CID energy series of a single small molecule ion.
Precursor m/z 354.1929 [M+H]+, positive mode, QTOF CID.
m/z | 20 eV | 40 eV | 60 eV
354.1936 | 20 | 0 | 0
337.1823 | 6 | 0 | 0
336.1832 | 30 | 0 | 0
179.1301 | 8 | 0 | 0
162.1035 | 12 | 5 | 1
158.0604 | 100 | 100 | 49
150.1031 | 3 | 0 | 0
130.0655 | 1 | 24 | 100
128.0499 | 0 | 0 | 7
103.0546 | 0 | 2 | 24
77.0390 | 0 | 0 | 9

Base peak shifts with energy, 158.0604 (C10H8NO+) first, then 130.0655 (C9H8N+) at the top of the ramp.
Which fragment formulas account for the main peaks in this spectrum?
336.1832 C19H22N5O+; 162.1035 C9H12N3+; 158.0604 C10H8NO+; 130.0655 C9H8N+
Formula:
C19H23N5O2
2D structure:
Cc1nnc(C2CC(O)C(CNC(=O)c3ccc4ccn(C)c4c3)C2)[nH]1
